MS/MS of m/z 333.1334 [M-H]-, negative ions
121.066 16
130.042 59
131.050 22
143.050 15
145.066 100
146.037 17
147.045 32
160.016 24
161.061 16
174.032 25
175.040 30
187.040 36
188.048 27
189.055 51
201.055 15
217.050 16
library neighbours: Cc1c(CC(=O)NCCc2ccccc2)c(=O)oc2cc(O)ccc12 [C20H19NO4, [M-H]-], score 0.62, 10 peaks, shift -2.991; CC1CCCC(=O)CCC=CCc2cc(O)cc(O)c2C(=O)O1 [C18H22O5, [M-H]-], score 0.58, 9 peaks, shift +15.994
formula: C18H22O6
np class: Polyketides / Macrolides
name: aigialomycin D
smiles: CC1CC=CC(O)C(O)CCC=Cc2cc(O)cc(O)c2C(=O)O1
instrument: Orbitrap ID-X
collision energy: NCE 60
